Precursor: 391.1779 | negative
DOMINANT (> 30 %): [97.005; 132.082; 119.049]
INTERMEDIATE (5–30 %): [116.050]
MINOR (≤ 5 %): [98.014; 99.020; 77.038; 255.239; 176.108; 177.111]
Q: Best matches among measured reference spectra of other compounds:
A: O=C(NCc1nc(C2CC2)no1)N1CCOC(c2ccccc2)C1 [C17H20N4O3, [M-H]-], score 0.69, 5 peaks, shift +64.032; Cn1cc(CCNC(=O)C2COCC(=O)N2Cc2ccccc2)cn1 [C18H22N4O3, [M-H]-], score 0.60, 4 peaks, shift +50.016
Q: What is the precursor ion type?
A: [M-H]-
Q: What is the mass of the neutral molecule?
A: 392.1848
Q: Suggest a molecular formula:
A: C22H24N4O3
Q: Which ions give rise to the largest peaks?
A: 132.082 C9H10N-, 119.049 C8H7O-, 116.050 C8H6N-
Q: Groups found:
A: urea, benzene ring, morpholine
Q: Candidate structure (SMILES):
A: CC1CN(C(=O)NCc2nc(Cc3ccccc3)no2)CC(c2ccccc2)O1
Q: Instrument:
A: Bruker timsTOF Pro 2
Q: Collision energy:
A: 40 eV
Q: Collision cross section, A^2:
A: 202.2
